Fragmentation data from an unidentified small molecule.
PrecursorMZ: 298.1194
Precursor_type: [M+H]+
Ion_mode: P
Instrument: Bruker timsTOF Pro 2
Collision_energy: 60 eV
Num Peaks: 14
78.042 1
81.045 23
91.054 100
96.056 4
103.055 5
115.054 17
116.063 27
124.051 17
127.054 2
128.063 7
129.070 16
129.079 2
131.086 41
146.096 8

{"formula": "C16H15N3O3", "smiles": "O=C(O)c1nccnc1C(=O)NC1CCCc2ccccc21"}
